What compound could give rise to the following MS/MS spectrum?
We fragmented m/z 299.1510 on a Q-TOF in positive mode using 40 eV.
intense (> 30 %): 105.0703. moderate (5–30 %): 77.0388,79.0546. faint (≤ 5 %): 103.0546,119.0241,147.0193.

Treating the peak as [M+H]+ leaves a neutral of 299.1510 - 1.0073 = 298.1437 Da.
29 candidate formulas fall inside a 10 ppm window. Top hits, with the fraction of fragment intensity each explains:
C13H19FN4O3 -1.3 ppm, 98%
C16H18N4O2 +2.5 ppm, 100%
C14H23N2O3P -3.0 ppm, 98%
Equal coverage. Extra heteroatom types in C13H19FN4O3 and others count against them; C16H18N4O2 stands (+2.5 ppm, RDBE 10).
Can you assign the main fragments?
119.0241 C6H3N2O+, loss of C10H16N2O
105.0703 C8H9+, loss of C8H10N4O2
103.0546 C8H7+, loss of C8H12N4O2
79.0546 C6H7+, loss of C10H12N4O2
77.0388 C6H5+, loss of C10H14N4O2; phenyl
Top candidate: 6-({methyl[(4-methylphenyl)methyl]carbamoyl}amino)pyridine-2-carboxamide, C16H18N4O2, SMILES Cc1ccc(CN(C)C(=O)Nc2cccc(C(N)=O)n2)cc1
